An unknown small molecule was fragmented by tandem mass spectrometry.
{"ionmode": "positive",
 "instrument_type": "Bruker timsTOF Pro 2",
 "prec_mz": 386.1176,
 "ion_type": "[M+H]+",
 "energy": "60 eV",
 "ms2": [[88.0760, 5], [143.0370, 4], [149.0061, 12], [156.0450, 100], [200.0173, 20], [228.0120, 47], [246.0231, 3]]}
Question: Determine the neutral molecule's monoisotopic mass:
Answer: 385.1096
Question: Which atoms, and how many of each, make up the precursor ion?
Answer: C19H20N3O4S+
Question: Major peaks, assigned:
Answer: 228.0120 C12H6NO2S+; 200.0173 C11H6NOS+; 88.0760 C4H10NO+
Question: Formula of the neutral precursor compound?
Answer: C19H19N3O4S
Question: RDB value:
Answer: 12
Question: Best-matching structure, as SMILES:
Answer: CC(NC(=O)c1csc(-c2cc3ccccc3o2)n1)C(=O)N1CCOCC1
